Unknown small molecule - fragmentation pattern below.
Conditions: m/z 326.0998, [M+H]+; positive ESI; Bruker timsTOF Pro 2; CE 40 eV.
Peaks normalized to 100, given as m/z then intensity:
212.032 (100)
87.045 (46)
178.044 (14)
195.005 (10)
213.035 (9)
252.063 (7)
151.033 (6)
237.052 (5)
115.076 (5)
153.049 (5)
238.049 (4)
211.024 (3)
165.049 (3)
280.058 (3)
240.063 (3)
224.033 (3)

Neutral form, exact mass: 325.0919. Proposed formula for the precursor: C14H20N3O2S2+. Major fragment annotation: 252.063 C11H14N3S2+; 212.032 C8H10N3S2+; 195.005 C8H7N2S2+; 178.044 C8H8N3S+; 87.045 C4H7O2+. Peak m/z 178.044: C8H8N3S+. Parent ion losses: C3H6O2 (C3H6O2 (methyl acetate or propionic acid)) to 252.063. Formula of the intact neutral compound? C14H19N3O2S2. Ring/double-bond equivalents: 7. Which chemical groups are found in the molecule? ester; aniline nitrogen; thioether; thiophene; pyrimidine. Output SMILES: CCOC(=O)CCCSc1nc(N)c2c(C)c(C)sc2n1. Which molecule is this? ethyl 4-({4-amino-5,6-dimethylthieno[2,3-d]pyrimidin-2-yl}sulfanyl)butanoate.
